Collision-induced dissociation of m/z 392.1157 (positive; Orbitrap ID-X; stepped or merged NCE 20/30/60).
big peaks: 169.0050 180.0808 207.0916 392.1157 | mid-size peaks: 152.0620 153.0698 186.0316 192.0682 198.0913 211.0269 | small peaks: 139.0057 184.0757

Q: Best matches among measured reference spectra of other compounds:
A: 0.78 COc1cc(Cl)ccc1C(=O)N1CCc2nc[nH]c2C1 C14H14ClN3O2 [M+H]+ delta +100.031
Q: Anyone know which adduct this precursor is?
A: [M+H]+
Q: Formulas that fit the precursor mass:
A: C22H18ClN3O2 (-0.8 ppm), C13H27Cl2N3O4S (-3.9 ppm), C10H21ClF2N7O3P (-4.1 ppm), C13H26ClNO8S (+4.2 ppm); 69 CHNOPSFCl formulas within 5 ppm
Q: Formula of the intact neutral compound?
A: C22H18ClN3O2
Q: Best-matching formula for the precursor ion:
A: C22H19ClN3O2+
Q: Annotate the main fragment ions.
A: 211.0269 C9H8ClN2O2+, 207.0916 C14H11N2+, 192.0682 C13H8N2+, 180.0808 C13H10N+, 169.0050 C8H6ClO2+
Q: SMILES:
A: c12ccccc1c1cc(C=NNC(=O)c3cc(Cl)ccc3OC)ccc1n2C
